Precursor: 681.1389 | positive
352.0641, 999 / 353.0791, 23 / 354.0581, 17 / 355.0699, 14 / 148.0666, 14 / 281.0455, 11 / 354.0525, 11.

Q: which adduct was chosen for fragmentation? [2M+Na]+
Exact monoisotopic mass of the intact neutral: 329.0747
Anyone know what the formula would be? C15H12FN5OS
MS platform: Bruker timsTOF Pro 2
Which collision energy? 20/40/60 eV combined
